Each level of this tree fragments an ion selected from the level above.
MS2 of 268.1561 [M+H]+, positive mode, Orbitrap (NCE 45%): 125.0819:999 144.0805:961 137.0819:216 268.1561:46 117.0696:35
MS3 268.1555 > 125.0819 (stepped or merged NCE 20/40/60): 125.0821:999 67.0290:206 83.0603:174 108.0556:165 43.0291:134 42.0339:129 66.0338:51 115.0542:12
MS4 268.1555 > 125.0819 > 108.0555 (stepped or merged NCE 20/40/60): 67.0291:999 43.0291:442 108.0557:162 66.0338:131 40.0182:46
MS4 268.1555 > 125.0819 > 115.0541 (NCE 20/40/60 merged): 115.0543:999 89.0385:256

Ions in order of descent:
C15H18N5+ -(C10H9N)-> C5H9N4+ -(H3N)-> C5H6N3+
- Which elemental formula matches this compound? C15H17N5
- SMILES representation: c1(C)cc(N)nc(NCCc2c[nH]c3ccccc23)n1
